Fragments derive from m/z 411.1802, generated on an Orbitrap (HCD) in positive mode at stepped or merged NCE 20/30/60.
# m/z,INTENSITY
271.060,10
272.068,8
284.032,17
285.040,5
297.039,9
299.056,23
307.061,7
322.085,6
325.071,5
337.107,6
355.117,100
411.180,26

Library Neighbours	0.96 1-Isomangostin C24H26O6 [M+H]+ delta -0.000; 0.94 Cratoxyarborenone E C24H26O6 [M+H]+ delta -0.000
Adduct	[M+H-H2O]+
Candidate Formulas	C24H28O7 (0.0 ppm), C20H33ClN4S2 (-0.1 ppm), C16H29F5O7 (+0.3 ppm), C20H25ClN8O (-1.2 ppm), C17H34ClN2O6P (-1.9 ppm); 74 CHNOPSFCl formulas within 5 ppm
Formula	C24H28O7
Fragments	355.117 C20H19O6+, 299.056 C16H11O6+, 284.032 C15H8O6+
Rdbe	11
Np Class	Shikimates and Phenylpropanoids / Xanthones / Plant xanthones
Smiles	COc1c(O)cc2oc3cc(O)c(CCC(C)(C)O)c(O)c3c(=O)c2c1CC=C(C)C
Name	Cratoxylone
